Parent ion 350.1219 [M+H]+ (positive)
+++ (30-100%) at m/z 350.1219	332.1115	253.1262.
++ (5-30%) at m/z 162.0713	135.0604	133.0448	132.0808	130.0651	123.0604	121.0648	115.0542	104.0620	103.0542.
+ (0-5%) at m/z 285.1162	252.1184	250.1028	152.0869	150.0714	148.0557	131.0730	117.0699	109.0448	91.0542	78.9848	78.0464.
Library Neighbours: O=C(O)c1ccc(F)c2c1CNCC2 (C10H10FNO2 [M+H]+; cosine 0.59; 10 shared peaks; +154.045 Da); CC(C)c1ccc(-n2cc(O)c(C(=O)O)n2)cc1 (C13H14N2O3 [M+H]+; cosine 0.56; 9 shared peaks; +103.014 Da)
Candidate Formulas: C16H22F3NS2 (+0.1 ppm), C18H20FNO3S (-0.5 ppm), C10H22ClF2N5O2S (-1.3 ppm), C10H24NO10P (+2.4 ppm), C15H18F3NO5 (+2.6 ppm); 37 CHNOPSFCl formulas within 5 ppm
Formula: C18H20FNO3S
Precursor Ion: C18H21FNO3S+
Fragments: 332.1115 C18H19FNO2S+; 135.0604 C9H8F+; 130.0651 C9H8N+; 115.0542 C9H7+; 104.0620 C8H8+
Groups: sulfone; alcohol; tertiary amine; benzene ring; aryl fluoride
Smiles: c1cc(S(C)(=O)=O)ccc1C(O)CN1CCc2ccc(F)cc2C1
Instrument: Orbitrap ID-X
Collision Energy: stepped or merged NCE 15/20/60
